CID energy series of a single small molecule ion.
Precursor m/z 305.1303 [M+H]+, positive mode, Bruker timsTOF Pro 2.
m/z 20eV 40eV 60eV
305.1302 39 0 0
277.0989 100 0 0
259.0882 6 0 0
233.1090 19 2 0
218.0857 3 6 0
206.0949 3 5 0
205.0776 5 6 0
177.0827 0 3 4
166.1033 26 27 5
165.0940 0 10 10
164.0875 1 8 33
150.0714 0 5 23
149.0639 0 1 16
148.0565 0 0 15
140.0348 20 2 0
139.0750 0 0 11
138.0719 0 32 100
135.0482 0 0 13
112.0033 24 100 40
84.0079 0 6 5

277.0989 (C14H14FN2O3+) dominates at low energy and 138.0719 (C8H9FN+) at high energy.
{"fragments": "277.0989 C14H14FN2O3+; 233.1090 C13H14FN2O+; 166.1033 C10H13FN+; 164.0875 C10H11FN+; 150.0714 C9H9FN+; 149.0639 C9H8FN+; 148.0565 C9H7FN+; 140.0348 C6H6NO3+", "formula": "C16H17FN2O3", "smiles": "CCOc1nc(C(=O)N2CCCc3ccc(F)c(C)c32)co1"}
